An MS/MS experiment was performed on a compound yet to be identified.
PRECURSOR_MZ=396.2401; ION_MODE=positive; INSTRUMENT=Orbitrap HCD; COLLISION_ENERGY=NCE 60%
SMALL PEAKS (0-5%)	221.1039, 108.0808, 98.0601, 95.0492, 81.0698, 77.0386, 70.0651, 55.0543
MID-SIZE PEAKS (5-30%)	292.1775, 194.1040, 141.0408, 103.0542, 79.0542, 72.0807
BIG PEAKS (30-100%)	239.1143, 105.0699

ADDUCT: [M+H]+
FORMULA: C22H29N5O2
SMILES: C1CCN(C(=O)c2nnc(N3CCC4(CCOC4)C3)n2CCc2ccccc2)C1
